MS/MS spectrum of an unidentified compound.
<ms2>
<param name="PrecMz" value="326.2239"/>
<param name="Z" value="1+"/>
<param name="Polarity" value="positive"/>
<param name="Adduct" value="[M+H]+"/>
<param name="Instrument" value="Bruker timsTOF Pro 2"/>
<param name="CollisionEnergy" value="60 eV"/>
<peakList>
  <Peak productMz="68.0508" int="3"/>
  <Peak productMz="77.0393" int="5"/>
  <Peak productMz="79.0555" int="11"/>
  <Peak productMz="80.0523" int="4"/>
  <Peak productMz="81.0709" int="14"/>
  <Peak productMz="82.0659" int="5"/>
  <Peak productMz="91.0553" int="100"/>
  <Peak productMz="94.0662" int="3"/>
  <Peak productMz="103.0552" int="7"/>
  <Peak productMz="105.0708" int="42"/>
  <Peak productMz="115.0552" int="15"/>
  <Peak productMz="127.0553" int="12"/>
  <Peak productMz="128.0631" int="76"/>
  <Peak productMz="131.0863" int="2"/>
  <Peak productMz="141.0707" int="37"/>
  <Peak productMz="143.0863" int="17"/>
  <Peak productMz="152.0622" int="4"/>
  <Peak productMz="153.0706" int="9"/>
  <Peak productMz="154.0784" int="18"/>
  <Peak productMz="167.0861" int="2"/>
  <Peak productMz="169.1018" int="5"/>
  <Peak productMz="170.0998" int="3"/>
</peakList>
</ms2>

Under [M+H]+, neutral M equals 326.2239 - 1.0073 = 325.2166 Da.
Only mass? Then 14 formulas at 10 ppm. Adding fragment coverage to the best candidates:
C17H28FN3O2 +0.2 ppm, 75%
C18H32NO2P -1.4 ppm, 74%
C20H27N3O +3.7 ppm, 98%
C13H24FN9 +8.5 ppm, 82%
Most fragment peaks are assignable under C20H27N3O, so it is kept (+3.7 ppm, RDBE 9).
The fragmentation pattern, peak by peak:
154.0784 C12H10+, loss of C8H18N3O
141.0707 C11H9+, loss of C9H19N3O
128.0631 C10H8+, loss of C10H20N3O
105.0708 C8H9+, loss of C12H19N3O
91.0553 C7H7+, loss of C13H21N3O
Substructure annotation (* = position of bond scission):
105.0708 *C=C(*)c1ccccc1
Compound: NCC1CCC(NC(=O)N2C3C=C(c4ccccc4)CC2CC3)C1; Formula: C20H27N3O
